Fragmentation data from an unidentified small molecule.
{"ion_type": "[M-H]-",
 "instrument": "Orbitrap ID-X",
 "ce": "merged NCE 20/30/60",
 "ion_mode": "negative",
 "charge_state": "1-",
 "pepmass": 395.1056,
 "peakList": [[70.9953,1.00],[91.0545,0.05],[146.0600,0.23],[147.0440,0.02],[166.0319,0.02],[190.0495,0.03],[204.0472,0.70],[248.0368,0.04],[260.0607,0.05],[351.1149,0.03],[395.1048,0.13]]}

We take [M-H]-, so the intact neutral weighs 395.1056 + 1.0073 = 396.1129 Da.
Entry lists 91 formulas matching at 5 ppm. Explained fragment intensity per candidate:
C14H17FN8O3S +0.1 ppm, 98%
C16H20F4N2O3S -0.5 ppm, 98%
C15H21N6O3PS -1.2 ppm, 98%
C16H21ClN6O2S -1.6 ppm, 97%
C21H20N2O4S -3.8 ppm, 100%
Top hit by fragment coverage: C21H20N2O4S [-3.8 ppm, RDBE 13]
MS2 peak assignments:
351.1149 C20H19N2O2S-, loss of carbon dioxide (CO2)
146.0600 C9H8NO-, loss of C12H11NO3S
91.0545 C7H7-, loss of C14H12N2O4S
Bond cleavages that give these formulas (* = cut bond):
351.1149 *C(Cc1ccccc1)NC(=O)c1sc(-c2cccc(OC)c2)nc1C
91.0545 *Cc1ccccc1
Assigned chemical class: Amino acids, peptides, and analogues
The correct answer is EiM08-12838, C21H20N2O4S, SMILES COc1cccc(-c2nc(C)c(C(=O)NC(Cc3ccccc3)C(=O)O)s2)c1.
